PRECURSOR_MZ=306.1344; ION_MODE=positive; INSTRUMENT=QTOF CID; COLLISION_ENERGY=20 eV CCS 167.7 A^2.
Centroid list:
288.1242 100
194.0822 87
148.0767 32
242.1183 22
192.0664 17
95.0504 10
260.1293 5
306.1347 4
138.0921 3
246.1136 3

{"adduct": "[M+H]+", "candidate_formulas": "C16H19NO5 (+2.6 ppm), C14H16FN5O2 (-5.5 ppm), C7H18F3N7OS (+8.4 ppm); 29 CHNOPSFCl formulas within 10 ppm", "formula": "C16H19NO5", "fragments": "288.1242 C16H18NO4+; 194.0822 C10H12NO3+; 148.0767 C9H10NO+", "neutral_losses": "H2O (water) to 288.1242", "smiles": "C1CN(C(=O)CC2(O)CCC2)C(C(=O)O)c2ccccc2O1"}
